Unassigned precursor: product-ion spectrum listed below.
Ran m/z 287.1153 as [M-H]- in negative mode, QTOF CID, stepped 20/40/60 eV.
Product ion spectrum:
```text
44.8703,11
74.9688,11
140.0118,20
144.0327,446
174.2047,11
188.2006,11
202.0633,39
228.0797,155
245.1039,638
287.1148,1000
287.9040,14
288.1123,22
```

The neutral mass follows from [M-H]- as 287.1153 + 1.0073 = 288.1226 Da.
Candidates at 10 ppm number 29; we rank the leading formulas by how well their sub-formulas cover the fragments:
C14H16N4O3 +1.2 ppm, 94%
C8H17N8O2P +4.7 ppm, 94%
C9H17ClN8O +4.1 ppm, 93%
C8H18F2N4O5 -6.8 ppm, 91%
Tied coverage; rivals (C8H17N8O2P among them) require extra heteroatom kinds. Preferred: C14H16N4O3, +1.2 ppm, RDBE 9.
The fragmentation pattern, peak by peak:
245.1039 C12H13N4O2-, loss of ketene (C2H2O)
228.0797 C12H10N3O2-, loss of C2H5NO
202.0633 C10H8N3O2-, loss of C4H7NO
144.0327 C8H4N2O-, loss of C6H11N2O2
Substructures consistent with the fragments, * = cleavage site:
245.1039 *NCCNC(=O)c1ccc(-c2nc(C)no2)cc1
228.0797 *CCNC(=O)c1ccc(-c2nc(C)no2)cc1
202.0633 *NC(=O)c1ccc(-c2nc(C)no2)cc1
144.0327 *c1ccc(-c2nc(*)no2)cc1
Matched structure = N-(2-{[4-(3-methyl-1,2,4-oxadiazol-5-yl)phenyl]formamido}ethyl)acetamide, C14H16N4O3, CC(=O)NCCNC(=O)c1ccc(-c2nc(C)no2)cc1
